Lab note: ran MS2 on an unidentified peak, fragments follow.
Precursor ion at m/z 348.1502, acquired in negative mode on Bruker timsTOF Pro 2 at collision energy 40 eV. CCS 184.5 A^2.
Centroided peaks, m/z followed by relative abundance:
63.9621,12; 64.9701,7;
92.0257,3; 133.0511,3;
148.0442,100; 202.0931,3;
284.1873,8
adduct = [M-H]-
neutral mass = 349.1572
fragments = 148.0442 C5H10NO2S-, 64.9701 HO2S-, 63.9621 O2S-
formula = C16H23N5O2S
rdbe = 8
groups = sulfonamide; piperidine; imidazole
smiles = O=S(=O)(NC1CCCC1)C1CCCN(c2nccn3cncc23)C1
